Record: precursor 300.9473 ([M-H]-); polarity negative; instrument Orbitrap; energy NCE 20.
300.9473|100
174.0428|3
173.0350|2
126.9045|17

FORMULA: C9H7IN2O2
FRAGMENTS: 126.9045 I-
SMILES: COC(=O)c1ccc2c(I)[nH]nc2c1
NAME: Methyl 3-iodo-1H-indazole-6-carboxylate
